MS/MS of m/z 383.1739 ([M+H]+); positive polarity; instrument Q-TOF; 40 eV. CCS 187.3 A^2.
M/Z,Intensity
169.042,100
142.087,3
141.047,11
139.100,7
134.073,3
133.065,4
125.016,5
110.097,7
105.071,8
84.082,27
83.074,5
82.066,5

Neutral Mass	382.1659
Fragments	169.042 C9H10ClO+; 141.047 C8H10Cl+; 139.100 C8H13NO+; 105.071 C8H9+; 84.082 C5H10N+
Diagnostic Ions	125.016 = chlorobenzyl; 84.082 = tetrahydropyridinium (piperidine type)
Formula	C19H27ClN2O4
Rdbe	7
Groups	carboxylic acid, amide, tertiary amine, benzene ring, piperidine, aryl chloride
Smiles	C1CN(C(=O)C(C)Oc2cc(C)ccc2Cl)CCC1N(CC)CC(=O)O
